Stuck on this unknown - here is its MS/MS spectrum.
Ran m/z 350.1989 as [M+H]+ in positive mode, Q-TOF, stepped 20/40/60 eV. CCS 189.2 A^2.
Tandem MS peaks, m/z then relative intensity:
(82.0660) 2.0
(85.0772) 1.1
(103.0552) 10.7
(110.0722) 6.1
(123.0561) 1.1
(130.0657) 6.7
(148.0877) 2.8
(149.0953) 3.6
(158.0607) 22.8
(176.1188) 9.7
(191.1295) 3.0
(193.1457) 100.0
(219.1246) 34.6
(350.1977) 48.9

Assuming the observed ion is [M+H]+, M is 350.1989 - 1.0073 = 349.1916 Da.
formula_candidates=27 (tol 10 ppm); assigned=C20H23N5O; error=+3.9 ppm; rdbe=12
Fragment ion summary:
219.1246 C11H15N4O+, loss of C9H9N
193.1457 C10H17N4+, loss of C10H7NO
176.1188 C10H14N3+, loss of C10H10N2O
158.0607 C10H8NO+, loss of C10H16N4
130.0657 C9H8N+, loss of C11H16N4O
110.0722 C5H8N3+, loss of C15H16N2O
Fragment-to-structure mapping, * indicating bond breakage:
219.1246 *C(=O)N1CCC(c2nnc3n2CCC3)CC1
193.1457 *N1CCC(c2nnc3n2CCC3)CC1
176.1188 *CCC(CC*)c1nnc2n1CCC2
158.0607 *C(=O)c1cc2cc(C)ccc2[nH]1
Output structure Cc1ccc2[nH]c(C(=O)N3CCC(c4nnc5n4CCC5)CC3)cc2c1, formula C20H23N5O.
